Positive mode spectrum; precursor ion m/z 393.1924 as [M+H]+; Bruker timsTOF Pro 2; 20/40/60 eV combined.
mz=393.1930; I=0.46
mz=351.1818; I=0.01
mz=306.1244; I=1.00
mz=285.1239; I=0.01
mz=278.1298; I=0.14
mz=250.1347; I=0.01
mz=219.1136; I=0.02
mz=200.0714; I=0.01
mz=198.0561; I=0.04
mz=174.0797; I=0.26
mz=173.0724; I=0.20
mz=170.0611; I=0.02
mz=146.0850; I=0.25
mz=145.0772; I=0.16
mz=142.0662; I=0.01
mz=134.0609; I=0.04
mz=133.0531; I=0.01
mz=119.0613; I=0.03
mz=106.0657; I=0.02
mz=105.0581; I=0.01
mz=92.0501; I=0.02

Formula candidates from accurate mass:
C21H32Cl2F2 (+0.5 ppm), C22H24N4O3 (+0.7 ppm), C19H34Cl2N2S (+8.0 ppm); 92 CHNOPSFCl formulas within 10 ppm
Which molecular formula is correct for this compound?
C22H24N4O3
Annotated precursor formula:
C22H25N4O3+
Which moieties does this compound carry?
amide, aniline nitrogen, benzene ring, pyridine, morpholine, pyrimidine
What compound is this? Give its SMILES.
Cc1c(NCc2cc(=O)n3cccc(C)c3n2)cccc1C(=O)N1CCOCC1
